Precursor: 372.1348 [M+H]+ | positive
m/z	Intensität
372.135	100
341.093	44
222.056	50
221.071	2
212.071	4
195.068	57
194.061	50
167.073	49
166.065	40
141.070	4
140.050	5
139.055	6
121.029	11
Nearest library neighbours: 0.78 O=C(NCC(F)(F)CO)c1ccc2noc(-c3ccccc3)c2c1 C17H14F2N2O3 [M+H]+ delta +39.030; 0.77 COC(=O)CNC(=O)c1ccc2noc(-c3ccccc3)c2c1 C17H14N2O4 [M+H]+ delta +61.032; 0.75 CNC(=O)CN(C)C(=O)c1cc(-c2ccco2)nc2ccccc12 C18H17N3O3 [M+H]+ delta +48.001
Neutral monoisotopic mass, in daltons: 371.1270
Which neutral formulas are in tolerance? C14H19ClFN7O2 (+0.7 ppm), C22H17N3O3 (+1.4 ppm), C13H24Cl2FN5O2 (-4.3 ppm), C14H28Cl2N3O2P (-5.6 ppm); 97 CHNOPSFCl formulas within 10 ppm
Molecular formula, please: C22H17N3O3
What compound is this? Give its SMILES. CNC(=O)c1ccc(NC(=O)c2cc(-c3ccco3)nc3ccccc23)cc1
Instrument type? Bruker timsTOF Pro 2
CE: 20/40/60 eV combined
Collision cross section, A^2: 193.4
